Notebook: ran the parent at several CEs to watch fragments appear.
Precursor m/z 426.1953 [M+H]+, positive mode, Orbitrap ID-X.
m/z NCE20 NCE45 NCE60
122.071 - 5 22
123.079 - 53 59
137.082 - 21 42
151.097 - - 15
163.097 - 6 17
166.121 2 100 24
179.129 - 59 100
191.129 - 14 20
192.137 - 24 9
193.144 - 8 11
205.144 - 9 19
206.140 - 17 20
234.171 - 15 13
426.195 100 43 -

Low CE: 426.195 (C22H28N5O2S+) most intense. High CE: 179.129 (C9H15N4+) most intense.
Assign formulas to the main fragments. 234.171 C12H20N5+, 206.140 C10H16N5+, 205.144 C11H17N4+, 193.144 C10H17N4+, 192.137 C10H16N4+, 191.129 C10H15N4+, 179.129 C9H15N4+, 166.121 C8H14N4+. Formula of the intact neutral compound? C22H27N5O2S. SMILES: CCN(CC)c1ccc(N2CCN(S(=O)(=O)c3ccc4ccccc4c3)CC2)nn1.
